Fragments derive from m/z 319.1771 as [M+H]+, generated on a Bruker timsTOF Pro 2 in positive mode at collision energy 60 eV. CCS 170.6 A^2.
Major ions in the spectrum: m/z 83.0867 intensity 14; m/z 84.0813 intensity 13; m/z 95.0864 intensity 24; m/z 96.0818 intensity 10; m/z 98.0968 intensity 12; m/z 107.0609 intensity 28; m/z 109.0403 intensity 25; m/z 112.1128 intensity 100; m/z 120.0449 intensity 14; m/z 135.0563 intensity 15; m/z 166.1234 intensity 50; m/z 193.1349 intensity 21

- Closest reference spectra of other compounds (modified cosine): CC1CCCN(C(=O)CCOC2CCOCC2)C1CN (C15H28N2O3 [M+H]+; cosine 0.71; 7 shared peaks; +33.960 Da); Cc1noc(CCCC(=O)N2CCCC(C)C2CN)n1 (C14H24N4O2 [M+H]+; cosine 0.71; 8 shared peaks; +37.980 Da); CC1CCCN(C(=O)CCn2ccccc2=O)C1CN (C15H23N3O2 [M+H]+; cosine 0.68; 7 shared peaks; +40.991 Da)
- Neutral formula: C16H22N4O3
- Top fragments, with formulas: 166.1234 C10H16NO+, 135.0563 C7H7N2O+, 120.0449 C7H6NO+, 112.1128 C7H14N+, 109.0403 C5H5N2O+, 107.0609 C6H7N2+, 95.0864 C7H11+, 83.0867 C6H11+
- Are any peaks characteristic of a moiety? 84.0813 = tetrahydropyridinium (piperidine type)
- Which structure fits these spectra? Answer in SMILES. CC1CCCN(C(=O)CCc2nc(-c3ccoc3)no2)C1CN
